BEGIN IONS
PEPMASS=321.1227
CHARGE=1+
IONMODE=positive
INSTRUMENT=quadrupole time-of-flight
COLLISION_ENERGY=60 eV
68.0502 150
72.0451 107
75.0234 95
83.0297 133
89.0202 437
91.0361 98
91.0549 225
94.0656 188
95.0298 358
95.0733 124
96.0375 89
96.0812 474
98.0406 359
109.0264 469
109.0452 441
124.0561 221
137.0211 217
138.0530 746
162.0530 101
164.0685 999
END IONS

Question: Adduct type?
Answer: [M+H]+
Question: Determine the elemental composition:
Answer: C14H16F4N2O2
Question: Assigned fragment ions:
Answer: 164.0685 C7H9F3N+; 138.0530 C5H7F3N+; 109.0452 C7H6F+; 109.0264 C4H4F3+; 89.0202 C4H3F2+
Question: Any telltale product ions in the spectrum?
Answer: 109.0452 = fluorobenzyl
Question: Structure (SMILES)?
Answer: NC(=O)C1CN(CCOc2ccc(F)cc2)CC1C(F)(F)F
Question: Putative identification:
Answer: (3S,4S)-1-[2-(4-fluorophenoxy)ethyl]-4-(trifluoromethyl)pyrrolidine-3-carboxamide
